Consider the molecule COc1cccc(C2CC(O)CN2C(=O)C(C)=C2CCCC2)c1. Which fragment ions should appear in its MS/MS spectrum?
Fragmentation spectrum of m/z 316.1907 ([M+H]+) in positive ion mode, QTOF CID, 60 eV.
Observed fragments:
strong (>30%): 95.087
medium (5-30%): 93.071 77.040 144.058 91.055 67.056 79.055
weak (<5%): 127.056
CCS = 173.3
